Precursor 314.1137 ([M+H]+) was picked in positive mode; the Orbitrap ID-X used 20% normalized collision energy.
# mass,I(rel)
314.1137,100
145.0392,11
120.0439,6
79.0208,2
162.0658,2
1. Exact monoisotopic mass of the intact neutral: 313.1063
2. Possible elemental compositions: C16H15N3O4 (+0.5 ppm), C8H16F5N3O4 (+1.0 ppm), C9H15N9O2S (-1.7 ppm), C10H16N7O3P (+3.8 ppm), C13H22ClF2NOS (-4.6 ppm); 23 CHNOPSFCl formulas within 5 ppm
3. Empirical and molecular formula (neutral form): C16H15N3O4
4. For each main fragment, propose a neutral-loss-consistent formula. 145.0392 C8H5N2O+
5. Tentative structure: NC(N)=Nc1ccc(C(=O)Oc2ccc(CC(=O)O)cc2)cc1
